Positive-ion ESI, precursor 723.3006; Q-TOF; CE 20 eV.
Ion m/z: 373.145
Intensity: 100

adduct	[2M+Na]+
formula	C17H20F2N4O2
rdbe	9
